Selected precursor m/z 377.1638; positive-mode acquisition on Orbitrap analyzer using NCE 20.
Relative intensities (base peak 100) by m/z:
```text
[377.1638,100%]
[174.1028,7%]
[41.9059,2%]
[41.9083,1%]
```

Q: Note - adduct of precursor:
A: [M+H]+
Q: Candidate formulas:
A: C18H24N4O3S (-1.0 ppm), C14H28F3N2O2PS (+1.1 ppm), C12H23F3N4O6 (-1.2 ppm), C11H24N10OS2 (-2.9 ppm); 49 CHNOPSFCl formulas within 5 ppm
Q: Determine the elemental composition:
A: C18H24N4O3S
Q: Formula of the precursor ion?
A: C18H25N4O3S+
Q: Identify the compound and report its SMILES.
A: CS(=O)(=O)N1CCC(Cc2nc(-c3nccc4c3CCCC4)no2)CC1
Q: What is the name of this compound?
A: 1-{5-[(1-methanesulfonylpiperidin-4-yl)methyl]-1,2,4-oxadiazol-3-yl}-5,6,7,8-tetrahydroisoquinoline
